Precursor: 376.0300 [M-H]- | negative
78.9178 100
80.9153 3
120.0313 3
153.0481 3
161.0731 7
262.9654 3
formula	C16H16BrN3O3
diagnostic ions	78.9178 = bromide
smiles	C1(N(CC(=O)O)C(=O)c2cnn(-c3ccc(Br)cc3)c2C)CC1
instrument	Bruker timsTOF Pro 2
collision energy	60 eV
ccs	258.6
